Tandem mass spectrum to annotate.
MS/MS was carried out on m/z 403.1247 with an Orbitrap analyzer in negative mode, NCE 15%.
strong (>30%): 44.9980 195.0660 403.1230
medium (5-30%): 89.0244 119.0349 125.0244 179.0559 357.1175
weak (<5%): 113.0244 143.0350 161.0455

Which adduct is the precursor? [M+HCOO]-
Molecular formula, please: C16H22O9
Translate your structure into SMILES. C=CC1C(OC2OC(CO)C(O)C(O)C2O)OC=C2C(=O)OCCC21
Which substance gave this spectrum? Sweroside
